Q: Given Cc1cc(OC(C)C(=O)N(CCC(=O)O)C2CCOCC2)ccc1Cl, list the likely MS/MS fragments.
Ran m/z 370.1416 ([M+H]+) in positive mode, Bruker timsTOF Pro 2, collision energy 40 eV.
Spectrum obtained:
major (above 30% of base peak): m/z 169.0417 [C9H10ClO+]
moderate (5-30%): m/z 141.0468 [C8H10Cl+], 125.0155 [C7H6Cl+], 105.0704 [C8H9+], 114.0915 [C6H12NO+]
minor (below 5%): m/z 128.0705 [C6H10NO2+], 133.0648 [C9H9O+], 126.0547 [C6H8NO2+], 134.0721, 85.0652 [C5H9O+], 172.0970 [C8H14NO3+], 83.0499 [C5H7O+]
CCS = 186.7
